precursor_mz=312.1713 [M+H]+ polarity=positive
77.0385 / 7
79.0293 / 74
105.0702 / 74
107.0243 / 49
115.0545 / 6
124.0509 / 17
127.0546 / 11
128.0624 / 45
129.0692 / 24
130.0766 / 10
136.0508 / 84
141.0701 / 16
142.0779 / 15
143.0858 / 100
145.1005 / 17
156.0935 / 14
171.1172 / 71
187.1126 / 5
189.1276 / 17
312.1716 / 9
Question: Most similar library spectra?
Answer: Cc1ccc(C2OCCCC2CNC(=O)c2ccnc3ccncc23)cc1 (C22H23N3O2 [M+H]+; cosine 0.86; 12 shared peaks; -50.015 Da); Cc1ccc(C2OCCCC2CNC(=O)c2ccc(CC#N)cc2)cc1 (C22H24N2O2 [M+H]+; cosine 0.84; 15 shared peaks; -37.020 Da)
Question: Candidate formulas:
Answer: C18H21N3O2 (+2.1 ppm), C8H22FN9OS (-3.8 ppm), C13H22ClN7 (+4.8 ppm); 26 CHNOPSFCl formulas within 10 ppm
Question: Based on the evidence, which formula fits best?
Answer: C18H21N3O2
Question: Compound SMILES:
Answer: Cc1ccc(C2OCCCC2CNC(=O)c2cnccn2)cc1
Question: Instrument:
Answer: Bruker timsTOF Pro 2
Question: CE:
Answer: stepped 20/40/60 eV
Question: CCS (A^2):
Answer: 176.4
